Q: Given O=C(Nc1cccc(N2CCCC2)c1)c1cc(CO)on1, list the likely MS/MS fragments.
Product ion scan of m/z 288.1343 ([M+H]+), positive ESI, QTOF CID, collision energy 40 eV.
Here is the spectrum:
119.037 = 4
119.061 = 2
120.069 = 6
121.076 = 4
126.019 = 7
133.076 = 4
135.056 = 2
146.097 = 6
147.055 = 100
159.056 = 4
160.063 = 3
161.071 = 5
161.108 = 9
162.115 = 41
187.051 = 3
187.087 = 14
189.102 = 90
228.114 = 4
229.120 = 3
246.087 = 3
